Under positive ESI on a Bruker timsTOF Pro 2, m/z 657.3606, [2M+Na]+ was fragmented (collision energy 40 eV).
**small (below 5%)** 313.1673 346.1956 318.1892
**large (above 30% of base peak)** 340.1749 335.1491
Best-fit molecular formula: C16H23N5O2. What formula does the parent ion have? C32H46N10NaO4+. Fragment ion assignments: 340.1749 C16H23N5NaO2+.
